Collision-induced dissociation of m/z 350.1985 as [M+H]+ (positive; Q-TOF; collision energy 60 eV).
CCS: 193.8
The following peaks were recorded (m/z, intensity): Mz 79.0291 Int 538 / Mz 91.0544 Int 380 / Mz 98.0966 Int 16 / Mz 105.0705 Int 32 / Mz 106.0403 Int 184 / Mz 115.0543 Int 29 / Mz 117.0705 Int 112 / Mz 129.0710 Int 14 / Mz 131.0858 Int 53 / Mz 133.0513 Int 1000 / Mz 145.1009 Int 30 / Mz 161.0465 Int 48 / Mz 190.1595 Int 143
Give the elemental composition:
C20H23N5O
Enter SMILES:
O=C(Cc1nc2ncccn2n1)N1CCC(CCc2ccccc2)CC1
